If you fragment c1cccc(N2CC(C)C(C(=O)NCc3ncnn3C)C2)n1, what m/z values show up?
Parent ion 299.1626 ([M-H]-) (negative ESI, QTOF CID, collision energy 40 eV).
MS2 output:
Large: m/z 82.0415 [C3H4N3-]; 93.0462 [C5H5N2-]; 133.0769 [C8H9N2-]; 147.0917 [C9H11N2-]
Medium: m/z 110.0614 [C6H8NO-]; 122.0602 [C7H8NO-]; 161.1084 [C10H13N2-]; 175.0879 [C10H11N2O-]; 187.0887 [C11H11N2O-]; 193.1105 [C9H13N4O-]; 205.1106 [C10H13N4O-]; 299.1644 [C15H19N6O-]
CCS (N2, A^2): 175.6
